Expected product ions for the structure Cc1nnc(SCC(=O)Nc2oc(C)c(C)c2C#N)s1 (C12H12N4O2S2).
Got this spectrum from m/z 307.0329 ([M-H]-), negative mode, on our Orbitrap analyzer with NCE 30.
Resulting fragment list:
{57.975 | 18 CNS-; 114.997 | 2; 130.974 | 100 C3H3N2S2-; 152.017 | 18 C7H6NOS-; 160.051 | 7; 233.050 | 54; 307.033 | 4 C12H11N4O2S2-}
